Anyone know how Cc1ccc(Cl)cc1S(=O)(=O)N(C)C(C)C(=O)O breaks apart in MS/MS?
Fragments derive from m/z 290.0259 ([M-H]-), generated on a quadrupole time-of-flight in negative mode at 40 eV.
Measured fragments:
64.971|8.3
125.016|100.0
154.043|20.6
188.978|83.1
218.005|79.3
Collision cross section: 160.9
